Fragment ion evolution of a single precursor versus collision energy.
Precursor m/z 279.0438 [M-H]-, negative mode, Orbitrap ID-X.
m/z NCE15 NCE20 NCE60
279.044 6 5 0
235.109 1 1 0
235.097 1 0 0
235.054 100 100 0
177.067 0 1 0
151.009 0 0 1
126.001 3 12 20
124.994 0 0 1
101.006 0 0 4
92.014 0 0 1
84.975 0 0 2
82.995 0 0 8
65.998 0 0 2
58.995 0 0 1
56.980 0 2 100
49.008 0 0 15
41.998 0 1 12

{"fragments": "235.054 C11H11N2O2S-, 41.998 CNO-", "formula": "C12H12N2O4S", "name": "5-{[(3,5-dimethyl-1,2-oxazol-4-yl)methyl]carbamoyl}thiophene-2-carboxylic acid", "smiles": "Cc1noc(C)c1CNC(=O)c1ccc(C(=O)O)s1"}
